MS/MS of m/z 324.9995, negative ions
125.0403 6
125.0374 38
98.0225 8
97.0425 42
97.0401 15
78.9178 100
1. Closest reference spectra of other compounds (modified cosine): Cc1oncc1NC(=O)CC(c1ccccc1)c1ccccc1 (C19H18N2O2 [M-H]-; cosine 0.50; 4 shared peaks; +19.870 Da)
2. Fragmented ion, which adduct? [M-H]-
3. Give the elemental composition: C13H12BrFN2O2
4. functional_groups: amide; benzene ring; aryl fluoride; aryl bromide
5. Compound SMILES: Cc1oncc1NC(=O)CCc1cc(F)ccc1Br
6. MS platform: Bruker timsTOF Pro 2
7. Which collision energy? 40 eV
8. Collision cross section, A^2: 162.3
